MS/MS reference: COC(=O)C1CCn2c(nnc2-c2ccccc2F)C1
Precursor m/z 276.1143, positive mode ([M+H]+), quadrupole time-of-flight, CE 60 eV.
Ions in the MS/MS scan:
ms2 <- data.frame(moz = c(216.094, 214.078, 201.071, 190.078, 177.071, 137.051, 130.040, 122.040, 102.034, 95.060, 90.034, 78.034),
  ab = c(31, 11, 7, 5, 22, 6, 8, 100, 42, 7, 7, 20),
  assignment = c("C12H11FN3+", "C12H9FN3+", NA, "C10H9FN3+", NA, NA, "C7H4N3+", NA, NA, NA, NA, NA))
